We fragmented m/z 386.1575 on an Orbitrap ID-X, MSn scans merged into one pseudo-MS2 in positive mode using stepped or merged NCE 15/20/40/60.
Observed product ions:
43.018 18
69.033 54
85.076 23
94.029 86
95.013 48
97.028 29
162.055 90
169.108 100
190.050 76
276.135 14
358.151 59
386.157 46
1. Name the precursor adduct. [M+H]+
2. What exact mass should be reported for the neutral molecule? 385.1499
3. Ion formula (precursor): C17H20N7O4+
4. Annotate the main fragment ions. 276.135 C14H18N3O3+; 190.050 C10H8NO3+; 162.055 C9H8NO2+; 94.029 C5H4NO+; 85.076 C4H9N2+; 69.033 C4H5O+; 43.018 C2H3O+
5. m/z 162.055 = C9H8NO2+
6. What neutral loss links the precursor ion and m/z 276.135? C3H2N4O
7. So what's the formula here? C17H19N7O4
8. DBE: 12
9. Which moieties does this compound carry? amide, piperazine, furan
10. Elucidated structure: Cc1oc(-c2ccco2)nc1CC(=O)N1CCN(C(=O)Cn2cnnn2)CC1
